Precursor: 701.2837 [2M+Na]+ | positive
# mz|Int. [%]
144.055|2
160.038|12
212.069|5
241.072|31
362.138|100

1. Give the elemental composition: C20H21NO4
2. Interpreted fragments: 212.069 C11H11NNaO2+; 160.038 C7H7NNaO2+
3. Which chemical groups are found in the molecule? amide; benzene ring; furan
4. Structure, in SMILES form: N(Cc1ccco1)(Cc1ccco1)C(=O)COc1cccc(C)c1C
5. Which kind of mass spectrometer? Bruker timsTOF Pro 2
6. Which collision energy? 60 eV
7. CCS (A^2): 262.0
